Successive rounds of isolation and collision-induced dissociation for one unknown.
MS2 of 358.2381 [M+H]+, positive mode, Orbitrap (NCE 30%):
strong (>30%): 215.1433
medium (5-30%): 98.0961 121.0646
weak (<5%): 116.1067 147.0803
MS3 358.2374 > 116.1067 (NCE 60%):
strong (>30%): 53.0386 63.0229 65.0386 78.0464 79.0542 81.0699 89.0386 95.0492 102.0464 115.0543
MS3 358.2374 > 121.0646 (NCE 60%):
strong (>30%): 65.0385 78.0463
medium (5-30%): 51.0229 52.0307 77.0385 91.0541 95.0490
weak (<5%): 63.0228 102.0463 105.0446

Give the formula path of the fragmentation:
C22H32NO3+ -(C16H18O2)-> C6H14NO+
C22H32NO3+ -(C14H23NO2)-> C8H9O+
Question: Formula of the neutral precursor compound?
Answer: C22H31NO3
Question: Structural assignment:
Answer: COc1cccc(CC2(C(=O)NC3CCCCC3O)CC3CCC2C3)c1
